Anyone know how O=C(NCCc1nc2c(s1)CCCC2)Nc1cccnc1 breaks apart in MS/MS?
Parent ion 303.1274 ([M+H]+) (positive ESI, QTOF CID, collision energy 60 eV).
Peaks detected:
Intense [above 30% of base peak] at m/z 121.0401	154.0692.
Moderate [5-30%] at m/z 78.0350	79.0548	126.0378	138.0378	166.0693.
Faint [below 5%] at m/z 77.0392	85.0107	93.0454	94.0295	113.0423	153.0615.
CCS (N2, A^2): 174.3
